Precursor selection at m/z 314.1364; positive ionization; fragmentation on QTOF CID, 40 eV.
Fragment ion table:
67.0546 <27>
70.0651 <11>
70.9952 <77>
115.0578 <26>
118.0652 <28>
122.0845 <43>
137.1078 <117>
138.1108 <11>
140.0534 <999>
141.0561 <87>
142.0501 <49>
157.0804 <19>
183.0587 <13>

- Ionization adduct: [M+H]+
- Formula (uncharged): C14H23N3OS2
- What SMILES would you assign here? C1C(NC(=O)NCc2csc(C(C)C)n2)CCC1SC
